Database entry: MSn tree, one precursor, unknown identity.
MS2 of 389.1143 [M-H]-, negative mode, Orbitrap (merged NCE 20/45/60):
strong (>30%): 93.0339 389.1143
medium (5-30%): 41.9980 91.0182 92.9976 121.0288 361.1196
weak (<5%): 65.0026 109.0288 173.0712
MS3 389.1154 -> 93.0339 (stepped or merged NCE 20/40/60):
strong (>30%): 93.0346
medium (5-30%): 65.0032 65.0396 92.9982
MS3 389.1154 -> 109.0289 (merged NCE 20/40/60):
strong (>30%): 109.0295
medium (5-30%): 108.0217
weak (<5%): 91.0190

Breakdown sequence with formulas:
C22H17N2O5- -(C16H12N2O4)-> C6H5O-
C22H17N2O5- -(C16H12N2O3)-> C6H5O2-
FORMULA: C22H18N2O5
SMILES: C(=O)(c1ccco1)N1CCCc2ccc(NC(=O)c3ccc4c(c3)OCO4)cc21
